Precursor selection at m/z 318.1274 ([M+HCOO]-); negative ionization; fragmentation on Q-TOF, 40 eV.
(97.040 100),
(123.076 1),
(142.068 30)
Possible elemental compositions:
C12H17F2N3O2 (+1.1 ppm), C10H22F2NO3P (-4.9 ppm), C15H16FN3O (+5.3 ppm), C11H22ClF2NO2 (-5.6 ppm), C18H15N3 (+9.5 ppm); 14 CHNOPSFCl formulas within 10 ppm
Give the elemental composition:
C12H17F2N3O2
Structure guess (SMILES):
Cc1noc(CCNC(=O)C2CCC(F)(F)CC2)n1
Give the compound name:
4,4-difluoro-N-[2-(3-methyl-1,2,4-oxadiazol-5-yl)ethyl]cyclohexane-1-carboxamide
